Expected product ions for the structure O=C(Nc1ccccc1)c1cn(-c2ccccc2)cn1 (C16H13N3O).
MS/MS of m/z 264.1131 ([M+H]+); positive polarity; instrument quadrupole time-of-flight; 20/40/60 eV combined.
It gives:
# LOW ABUNDANCE (<5%)
104.0499 [C7H6N+],143.0613 [C9H7N2+],92.0499 [C6H6N+],189.0668,264.1144 [C16H14N3O+]
# LESS ABUNDANT (5-30%)
116.0502,77.0395 [C6H5+],89.0394
# ABUNDANT (>30%)
171.0562 [C10H7N2O+]
